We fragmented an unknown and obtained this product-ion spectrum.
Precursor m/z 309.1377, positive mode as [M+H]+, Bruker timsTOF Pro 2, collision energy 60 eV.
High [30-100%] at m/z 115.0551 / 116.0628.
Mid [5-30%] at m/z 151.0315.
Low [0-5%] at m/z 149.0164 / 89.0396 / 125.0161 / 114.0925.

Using [M+H]+, the arithmetic 309.1377 - 1.0073 gives 308.1304 Da for M.
Of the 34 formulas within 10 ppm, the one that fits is C16H21ClN2O2 (+4.1 ppm, RDBE 7).
Fragments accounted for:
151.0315 C9H8Cl+, loss of C7H14N2O2
149.0164 C9H6Cl+, loss of C7H16N2O2
116.0628 C9H8+, loss of C7H14ClN2O2
115.0551 C9H7+, loss of C7H15ClN2O2
89.0396 C7H5+, loss of C9H17ClN2O2
Matched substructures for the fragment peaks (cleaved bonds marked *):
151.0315 *C1(c2cccc(Cl)c2)CC1
149.0164 *C1(c2cccc(Cl)c2)CC1
116.0628 *c1cccc(C2(*)CC2)c1
115.0551 *c1cccc(C2(*)CC2)c1
These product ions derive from CN1CCOC(CNC(=O)C2(c3cccc(Cl)c3)CC2)C1, molecular formula C16H21ClN2O2.
